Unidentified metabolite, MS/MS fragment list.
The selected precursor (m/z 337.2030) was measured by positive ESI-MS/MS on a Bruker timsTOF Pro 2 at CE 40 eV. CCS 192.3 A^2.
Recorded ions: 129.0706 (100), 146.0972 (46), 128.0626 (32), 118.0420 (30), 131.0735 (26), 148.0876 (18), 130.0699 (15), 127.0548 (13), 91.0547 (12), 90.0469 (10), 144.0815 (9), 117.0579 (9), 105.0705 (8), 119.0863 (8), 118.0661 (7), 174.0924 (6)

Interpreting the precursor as [M+H]+ gives M = 337.2030 - 1.0073, i.e. 336.1957 Da.
Mass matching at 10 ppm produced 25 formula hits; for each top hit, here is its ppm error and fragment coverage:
C17H25FN4O2 -1.3 ppm, 96%
C20H24N4O +2.1 ppm, 96%
C18H29N2O2P -2.8 ppm, 90%
C17H28N4OS -7.9 ppm, 96%
Equal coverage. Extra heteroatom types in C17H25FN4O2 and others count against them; C20H24N4O stands (+2.1 ppm, RDBE 11).
So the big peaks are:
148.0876 C8H10N3+, loss of C12H15NO
146.0972 C10H12N+, loss of C10H13N3O
131.0735 C9H9N+, loss of C11H16N3O
129.0706 C10H9+, loss of C10H16N4O
128.0626 C10H8+, loss of C10H17N4O
127.0548 C10H7+, loss of C10H18N4O
118.0420 C6H4N3+, loss of C14H21NO
Annotation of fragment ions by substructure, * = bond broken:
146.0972 *c1ccc(CN(*)C2CC2)cc1
118.0420 *N(*)c1nc(C)cc(C)n1
Hence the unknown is Cc1cc(C)nc(N(Cc2ccc(C(=O)NC3CC3)cc2)C2CC2)n1, corresponding to C20H24N4O.
